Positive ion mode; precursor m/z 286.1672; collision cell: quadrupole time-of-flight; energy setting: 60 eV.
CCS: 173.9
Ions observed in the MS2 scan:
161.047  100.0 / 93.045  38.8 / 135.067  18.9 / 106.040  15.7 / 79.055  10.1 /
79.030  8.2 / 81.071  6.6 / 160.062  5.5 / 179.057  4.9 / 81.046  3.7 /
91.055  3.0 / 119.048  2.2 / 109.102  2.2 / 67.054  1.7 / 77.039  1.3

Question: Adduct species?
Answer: [M+H]+
Question: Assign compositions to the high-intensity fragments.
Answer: 161.047 C7H5N4O+; 135.067 C6H7N4+; 79.055 C6H7+
Question: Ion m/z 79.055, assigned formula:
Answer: C6H7+
Question: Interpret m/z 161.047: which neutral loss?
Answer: C8H15N
Question: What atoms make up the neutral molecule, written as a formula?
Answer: C15H19N5O
Question: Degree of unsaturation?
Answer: 9
Question: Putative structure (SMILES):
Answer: Cc1ccnc2nc(C(=O)NCC3CC4CCC3C4)nn12
